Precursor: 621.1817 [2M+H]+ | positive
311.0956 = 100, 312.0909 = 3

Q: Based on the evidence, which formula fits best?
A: C13H12F2N4O3
Q: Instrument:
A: Bruker timsTOF Pro 2
Q: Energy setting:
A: 20 eV
Q: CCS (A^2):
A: 223.1
